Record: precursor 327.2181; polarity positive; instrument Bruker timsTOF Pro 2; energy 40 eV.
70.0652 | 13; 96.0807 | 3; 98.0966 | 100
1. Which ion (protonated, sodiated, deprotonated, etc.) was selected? [M+H]+
2. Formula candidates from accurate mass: C19H26N4O (+0.5 ppm), C14H26F4N4 (+4.5 ppm), C16H32F2O2S (+5.3 ppm); 22 CHNOPSFCl formulas within 10 ppm
3. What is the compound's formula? C19H26N4O
4. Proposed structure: CN1CCCC(N2CCN(C(=O)c3ccc(C#N)cc3C)CC2)C1
